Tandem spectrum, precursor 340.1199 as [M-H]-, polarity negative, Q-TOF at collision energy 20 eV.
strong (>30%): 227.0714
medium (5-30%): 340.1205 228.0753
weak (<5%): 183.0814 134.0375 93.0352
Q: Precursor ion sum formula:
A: C19H18NO5-
Q: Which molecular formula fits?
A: C19H19NO5
Q: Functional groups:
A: carboxylic acid; amide; benzene ring; morpholine
Q: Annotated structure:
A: O=C(O)C1COCCN1C(=O)c1ccc(COc2ccccc2)cc1
